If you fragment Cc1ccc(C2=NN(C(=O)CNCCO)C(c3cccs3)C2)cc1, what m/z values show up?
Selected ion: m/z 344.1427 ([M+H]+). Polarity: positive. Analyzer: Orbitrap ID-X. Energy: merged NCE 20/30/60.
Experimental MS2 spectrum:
56.0493	21	C3H6N+
74.0598	38	C3H8NO+
112.0213	10	C5H6NS+
132.0806	30	C9H10N+
134.0962	7	C9H12N+
226.0686	18	C14H12NS+
243.0950	100	C14H15N2S+
344.1424	42	C18H22N3O2S+
